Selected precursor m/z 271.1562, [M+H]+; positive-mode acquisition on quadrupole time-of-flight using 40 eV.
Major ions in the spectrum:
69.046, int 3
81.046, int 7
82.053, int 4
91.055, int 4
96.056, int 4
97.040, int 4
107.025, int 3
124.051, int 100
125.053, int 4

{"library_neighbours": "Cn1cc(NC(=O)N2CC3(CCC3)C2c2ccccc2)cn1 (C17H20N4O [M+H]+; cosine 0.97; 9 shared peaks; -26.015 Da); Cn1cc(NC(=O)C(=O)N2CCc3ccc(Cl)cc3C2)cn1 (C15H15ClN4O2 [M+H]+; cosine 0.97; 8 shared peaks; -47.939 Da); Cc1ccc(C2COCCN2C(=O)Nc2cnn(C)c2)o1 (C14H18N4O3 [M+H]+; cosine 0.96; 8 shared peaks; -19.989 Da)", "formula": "C15H18N4O", "fragments": "124.051 C5H6N3O+; 96.056 C4H6N3+; 81.046 C4H5N2+", "name": "3-methyl-N-(1-methyl-1H-pyrazol-4-yl)-2-phenylazetidine-1-carboxamide", "smiles": "CC1CN(C(=O)Nc2cnn(C)c2)C1c1ccccc1"}
